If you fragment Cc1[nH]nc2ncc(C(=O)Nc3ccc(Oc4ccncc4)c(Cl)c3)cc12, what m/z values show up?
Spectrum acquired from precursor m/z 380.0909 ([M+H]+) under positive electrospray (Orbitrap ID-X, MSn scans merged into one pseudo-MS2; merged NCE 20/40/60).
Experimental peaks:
(52.0307 4)
(64.0181 5) [C4H2N+]
(78.0337 5) [C5H4N+]
(79.0415 100) [C5H5N+]
(96.0442 5) [C5H6NO+]
(104.0493 2)
(105.0446 8)
(111.0313 6)
(132.0443 4)
(132.0555 4) [C7H6N3+]
(133.0634 3) [C7H7N3+]
(150.0661 29)
(158.0600 3)
(160.0504 30) [C8H6N3O+]
(185.0709 3) [C11H9N2O+]
(220.0398 13)
(221.0476 11) [C11H10ClN2O+]
(222.0316 25)
(247.0270 18) [C12H8ClN2O2+]
(380.0902 67) [C19H15ClN5O2+]
